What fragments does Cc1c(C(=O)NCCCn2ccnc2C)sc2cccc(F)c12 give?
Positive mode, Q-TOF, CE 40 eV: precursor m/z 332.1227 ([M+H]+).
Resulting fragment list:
193.013: 100 (C10H6FOS+)
250.070: 8 (C13H13FNOS+)
165.018: 3 (C9H6FS+)
